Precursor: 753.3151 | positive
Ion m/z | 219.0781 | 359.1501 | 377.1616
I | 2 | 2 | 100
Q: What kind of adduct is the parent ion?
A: [2M+H]+
Q: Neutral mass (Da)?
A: 376.1535
Q: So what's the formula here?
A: C21H20N4O3
Q: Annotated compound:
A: 3,5-diacetamido-N-[(isoquinolin-1-yl)methyl]benzamide
Q: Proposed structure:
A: CC(=O)Nc1cc(NC(C)=O)cc(C(=O)NCc2nccc3ccccc23)c1
Q: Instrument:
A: Bruker timsTOF Pro 2
Q: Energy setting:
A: 40 eV
Q: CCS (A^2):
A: 265.2
